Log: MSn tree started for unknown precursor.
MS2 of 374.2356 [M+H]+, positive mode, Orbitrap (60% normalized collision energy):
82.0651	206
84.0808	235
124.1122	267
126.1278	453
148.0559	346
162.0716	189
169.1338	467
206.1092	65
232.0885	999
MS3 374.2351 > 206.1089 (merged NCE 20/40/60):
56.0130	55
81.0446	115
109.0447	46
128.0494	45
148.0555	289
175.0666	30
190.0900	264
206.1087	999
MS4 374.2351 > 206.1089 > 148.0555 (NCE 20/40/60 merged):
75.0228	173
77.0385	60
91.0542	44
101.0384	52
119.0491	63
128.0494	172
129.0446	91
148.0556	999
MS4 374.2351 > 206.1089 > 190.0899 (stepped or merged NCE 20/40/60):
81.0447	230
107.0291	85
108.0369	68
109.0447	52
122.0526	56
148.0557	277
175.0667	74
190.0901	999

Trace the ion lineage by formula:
C20H29FN5O+ -(C9H16N2O)-> C11H13FN3+ -(C2H6N2)-> C9H7FN+
C20H29FN5O+ -(C9H16N2O)-> C11H13FN3+ -(H2N)-> C11H11FN2+
Formula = C20H28FN5O
Smiles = CCCN1CCC(CNC(=O)NCc2ccc(-n3ccnc3C)c(F)c2)C1
